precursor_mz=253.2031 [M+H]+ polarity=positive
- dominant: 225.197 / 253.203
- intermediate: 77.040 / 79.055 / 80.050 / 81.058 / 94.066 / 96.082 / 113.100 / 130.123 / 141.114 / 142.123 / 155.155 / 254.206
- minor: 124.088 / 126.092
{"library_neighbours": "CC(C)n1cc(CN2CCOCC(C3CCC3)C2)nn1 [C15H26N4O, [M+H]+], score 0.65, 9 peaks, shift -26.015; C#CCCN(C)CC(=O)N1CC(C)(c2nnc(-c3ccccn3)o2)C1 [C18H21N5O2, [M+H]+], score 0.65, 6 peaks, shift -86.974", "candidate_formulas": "C10H25FN4O2 (-1.3 ppm), C13H24N4O (+3.2 ppm)", "formula": "C13H24N4O", "smiles": "CCC(NCc1cn(C(C)C)nn1)C1CCCO1", "instrument": "Bruker timsTOF Pro 2", "collision_energy": "stepped 20/40/60 eV", "ccs": "163.0"}
